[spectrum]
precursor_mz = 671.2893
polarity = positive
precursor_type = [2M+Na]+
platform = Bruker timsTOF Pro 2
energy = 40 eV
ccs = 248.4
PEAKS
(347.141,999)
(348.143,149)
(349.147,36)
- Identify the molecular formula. C16H24N2O3S
